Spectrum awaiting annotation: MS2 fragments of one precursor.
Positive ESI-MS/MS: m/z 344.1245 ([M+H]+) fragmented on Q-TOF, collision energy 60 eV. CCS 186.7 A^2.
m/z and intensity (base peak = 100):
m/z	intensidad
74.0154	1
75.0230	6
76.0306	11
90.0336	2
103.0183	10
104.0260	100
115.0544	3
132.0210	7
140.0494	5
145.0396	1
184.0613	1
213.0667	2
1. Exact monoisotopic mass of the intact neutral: 343.1168
2. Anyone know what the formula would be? C17H17N3O5
3. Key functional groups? carboxylic acid; amide; benzene ring; morpholine
4. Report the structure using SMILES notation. C1(C(=O)O)CN(C(=O)c2ccc(-c3nc(C4CC4)no3)cc2)CCO1
